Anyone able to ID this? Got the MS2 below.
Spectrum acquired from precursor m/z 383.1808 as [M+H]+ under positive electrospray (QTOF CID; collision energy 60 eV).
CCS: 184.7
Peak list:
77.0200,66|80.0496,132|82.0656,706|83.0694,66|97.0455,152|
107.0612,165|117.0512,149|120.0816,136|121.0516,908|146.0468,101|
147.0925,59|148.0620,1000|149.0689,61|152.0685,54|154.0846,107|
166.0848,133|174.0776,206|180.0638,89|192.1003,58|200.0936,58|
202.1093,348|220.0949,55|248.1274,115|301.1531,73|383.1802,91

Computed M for [M+H]+: 383.1808 - 1.0073 = 382.1735
Candidates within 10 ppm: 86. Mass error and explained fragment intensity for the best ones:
C17H21F3N6O +1.6 ppm, 99%
C13H23N10O2P -2.0 ppm, 96%
C15H26F3N4O2P -2.7 ppm, 97%
C19H22N6O3 -4.7 ppm, 96%
Tie-break: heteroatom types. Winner C17H21F3N6O (+1.6 ppm, RDBE 9); runner-up C15H26F3N4O2P needs more element kinds.
Fragment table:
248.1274 C12H17F3NO+, loss of C5H5N5
202.1093 C10H12N5+, loss of C7H10F3NO
174.0776 C8H8N5+, loss of C9H14F3NO
166.0848 C7H11F3N+, loss of C10H11N5O
154.0846 C6H11F3N+, loss of C11H11N5O
148.0620 C6H6N5+, loss of C11H16F3NO
117.0512 C6H7F2+, loss of C11H15FN6O
82.0656 C5H8N+, loss of C12H14F3N5O
80.0496 C5H6N+, loss of C12H16F3N5O
Interpreted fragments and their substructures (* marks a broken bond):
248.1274 *CCC(CC*)C(=O)N1CCCC(C(F)(F)F)C1
202.1093 *C1CCN(c2ccc3nncn3n2)CC1
154.0846 *N1CCCC(C(F)(F)F)C1
The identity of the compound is O=C(C1CCN(c2ccc3nncn3n2)CC1)N1CCCC(C(F)(F)F)C1, formula C17H21F3N6O.
